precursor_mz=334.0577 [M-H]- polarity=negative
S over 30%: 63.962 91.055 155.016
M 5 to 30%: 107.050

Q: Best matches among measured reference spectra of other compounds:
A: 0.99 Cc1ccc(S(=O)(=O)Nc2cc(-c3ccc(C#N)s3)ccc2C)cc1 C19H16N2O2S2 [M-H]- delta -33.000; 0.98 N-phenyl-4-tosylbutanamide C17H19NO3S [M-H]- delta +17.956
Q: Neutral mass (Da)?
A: 335.0650
Q: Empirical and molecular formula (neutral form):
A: C16H17NO3S2
Q: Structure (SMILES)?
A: c1ccc(C(=S)NCS(=O)(=O)c2ccc(C)cc2)cc1OC
Q: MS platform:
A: Orbitrap ID-X, MSn scans merged into one pseudo-MS2
Q: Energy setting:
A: NCE 15/20/40/60 merged
